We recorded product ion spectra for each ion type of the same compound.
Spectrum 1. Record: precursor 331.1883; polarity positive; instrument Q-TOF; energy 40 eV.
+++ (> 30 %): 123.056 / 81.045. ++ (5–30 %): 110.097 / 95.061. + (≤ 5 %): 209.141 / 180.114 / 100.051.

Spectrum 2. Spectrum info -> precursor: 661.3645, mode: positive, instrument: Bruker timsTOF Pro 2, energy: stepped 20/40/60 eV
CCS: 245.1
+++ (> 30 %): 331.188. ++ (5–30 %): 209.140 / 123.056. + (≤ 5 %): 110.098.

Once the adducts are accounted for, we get 330.1810 from 331.1883 as [M+H]+, 330.1786 from 661.3645 as [2M+H]+.
Formula: C16H22N6O2
Fragments: from the [M+H]+ precursor, 123.056 C6H7N2O+, 110.097 C7H12N+, 100.051 C3H6N3O+, 95.061 C5H7N2+, 81.045 C4H5N2+
Smiles: C(Cc1c[nH]cn1)C(=O)N1CCC(C2CC2)C1c1n[nH]c(=O)n1C
